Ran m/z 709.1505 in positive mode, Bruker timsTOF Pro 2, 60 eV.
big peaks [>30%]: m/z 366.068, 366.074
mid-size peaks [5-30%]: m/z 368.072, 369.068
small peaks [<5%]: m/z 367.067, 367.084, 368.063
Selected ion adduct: [2M+Na]+. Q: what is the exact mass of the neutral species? 343.0813. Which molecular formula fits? C17H17N3OS2.
